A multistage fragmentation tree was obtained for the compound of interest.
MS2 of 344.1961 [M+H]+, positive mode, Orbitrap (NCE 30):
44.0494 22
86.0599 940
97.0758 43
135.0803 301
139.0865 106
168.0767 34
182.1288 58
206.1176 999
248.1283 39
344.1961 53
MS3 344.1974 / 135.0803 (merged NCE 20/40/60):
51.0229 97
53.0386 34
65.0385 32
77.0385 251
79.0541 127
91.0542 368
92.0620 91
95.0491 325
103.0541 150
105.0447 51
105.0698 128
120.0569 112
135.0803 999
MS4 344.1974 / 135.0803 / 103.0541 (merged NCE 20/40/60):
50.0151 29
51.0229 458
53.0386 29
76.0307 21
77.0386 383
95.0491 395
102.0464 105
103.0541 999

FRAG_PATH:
C19H26N3O3+, minus C10H15N3O2 gives C9H11O+, minus CH4O gives C8H7+
1. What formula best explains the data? C19H25N3O3
2. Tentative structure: COc1cc(CC(=O)N2CCOCC2c2c(C)n[nH]c2C)ccc1C
